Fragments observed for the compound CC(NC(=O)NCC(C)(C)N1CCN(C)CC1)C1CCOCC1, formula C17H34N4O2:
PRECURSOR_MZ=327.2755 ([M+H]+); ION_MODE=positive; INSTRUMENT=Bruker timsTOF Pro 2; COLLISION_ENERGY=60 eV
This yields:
m/z  Relative  annotation
65.0391  4  C5H5+
67.0550  23  C5H7+
69.0703  31  C5H9+
70.0659  3  C4H8N+
71.0495  10  C4H7O+
72.0813  83  C4H10N+
79.0545  3  C6H7+
83.0860  14  C6H11+
93.0703  14  C7H9+
95.0859  79  C7H11+
99.0922  15  C5H11N2+
101.1078  100  C5H13N2+
113.0964  27  C7H13O+
115.0869  4  C5H11N2O+
130.1223  2  C7H16NO+
CCS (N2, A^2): 184.7
